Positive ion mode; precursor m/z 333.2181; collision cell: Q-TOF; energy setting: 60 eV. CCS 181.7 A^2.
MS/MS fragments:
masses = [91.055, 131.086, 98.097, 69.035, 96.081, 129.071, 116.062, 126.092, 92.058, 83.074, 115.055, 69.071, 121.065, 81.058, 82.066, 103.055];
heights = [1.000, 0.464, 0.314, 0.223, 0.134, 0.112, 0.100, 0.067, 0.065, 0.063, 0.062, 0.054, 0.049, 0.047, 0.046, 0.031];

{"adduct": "[M+H]+", "formula": "C19H28N2O3", "smiles": "c1(CC(C(=O)OC)C(C)NC(=O)C2CCN(C)C2C)ccccc1"}
